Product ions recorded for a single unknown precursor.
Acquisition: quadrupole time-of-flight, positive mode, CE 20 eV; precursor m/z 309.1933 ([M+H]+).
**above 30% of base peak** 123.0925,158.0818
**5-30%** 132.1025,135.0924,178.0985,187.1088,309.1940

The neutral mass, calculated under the [M+H]+ assumption, is 309.1933 - 1.0073 = 308.1860 Da.
Candidates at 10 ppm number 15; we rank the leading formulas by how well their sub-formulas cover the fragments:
C15H24N4O3 +3.8 ppm, 100%
C9H25N8O2P +7.2 ppm, 90%
C13H26F2N4S +4.5 ppm, 84%
C13H29N2O4P -1.5 ppm, 52%
C13H21FN8 -4.2 ppm, 52%
C15H24N4O3 was retained as the molecular formula: +3.8 ppm, RDBE 6, best fragment agreement.
The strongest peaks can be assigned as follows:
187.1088 C8H15N2O3+, loss of C7H10N2
178.0985 C9H12N3O+, loss of C6H13NO2
158.0818 C7H12NO3+, loss of C8H13N3
135.0924 C8H11N2+, loss of C7H14N2O3
132.1025 C6H14NO2+, loss of C9H11N3O
123.0925 C7H11N2+, loss of C8H14N2O3
Product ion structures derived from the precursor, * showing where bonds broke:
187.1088 *CNC(=O)N1CC(OC)CC1CO
178.0985 *C(=O)NCc1c(C2CC2)cnn1C
158.0818 *C(=O)N1CC(OC)CC1CO
135.0924 *Cc1c(C2CC2)cnn1C
Solution: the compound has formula C15H24N4O3 and SMILES N(Cc1c(C2CC2)cnn1C)C(=O)N1CC(OC)CC1CO.
